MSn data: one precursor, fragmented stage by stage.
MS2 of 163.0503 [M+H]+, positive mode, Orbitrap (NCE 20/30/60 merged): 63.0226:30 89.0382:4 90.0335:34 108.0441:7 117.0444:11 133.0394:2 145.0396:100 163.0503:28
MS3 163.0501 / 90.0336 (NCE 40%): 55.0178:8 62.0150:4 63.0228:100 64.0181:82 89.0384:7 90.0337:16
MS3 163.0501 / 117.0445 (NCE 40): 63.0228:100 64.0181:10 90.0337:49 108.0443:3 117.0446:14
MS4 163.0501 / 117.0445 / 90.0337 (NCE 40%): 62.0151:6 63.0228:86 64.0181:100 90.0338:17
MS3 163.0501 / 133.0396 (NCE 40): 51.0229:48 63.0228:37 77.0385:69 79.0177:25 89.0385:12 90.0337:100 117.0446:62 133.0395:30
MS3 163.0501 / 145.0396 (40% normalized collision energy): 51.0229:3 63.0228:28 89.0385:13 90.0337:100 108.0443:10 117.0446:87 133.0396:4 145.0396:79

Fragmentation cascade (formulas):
C8H7N2O2+, minus CH2O2 gives C7H5N2+, minus CHN gives C6H4N+
C8H7N2O2+, minus CH2O gives C7H5N2O+
C8H7N2O2+, minus H2O gives C8H5N2O+
Question: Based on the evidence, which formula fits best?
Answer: C8H6N2O2
Question: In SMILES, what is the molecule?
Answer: O=C(O)c1ccc2cccnn12
